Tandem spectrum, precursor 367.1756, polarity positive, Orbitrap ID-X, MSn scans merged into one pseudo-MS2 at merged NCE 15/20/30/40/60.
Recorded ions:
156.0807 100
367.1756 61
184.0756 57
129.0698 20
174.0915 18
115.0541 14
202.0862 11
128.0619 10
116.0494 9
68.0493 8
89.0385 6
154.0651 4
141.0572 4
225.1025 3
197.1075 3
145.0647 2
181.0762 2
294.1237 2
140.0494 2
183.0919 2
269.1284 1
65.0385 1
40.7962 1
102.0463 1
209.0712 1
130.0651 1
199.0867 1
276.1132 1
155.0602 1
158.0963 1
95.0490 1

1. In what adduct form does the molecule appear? [M+H]+
2. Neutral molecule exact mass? 366.1692
3. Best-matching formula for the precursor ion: C20H23N4O3+
4. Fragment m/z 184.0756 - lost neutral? C8H13N3O2
5. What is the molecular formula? C20H22N4O3
6. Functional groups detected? amide, alcohol, benzene ring, pyridine, pyrrolidine
7. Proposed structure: CCc1nnc(C2CC(O)CN2C(=O)c2cc3ccc(C)cc3nc2C)o1
8. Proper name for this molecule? (3R,5R)-1-(2,7-dimethylquinoline-3-carbonyl)-5-(5-ethyl-1,3,4-oxadiazol-2-yl)pyrrolidin-3-ol
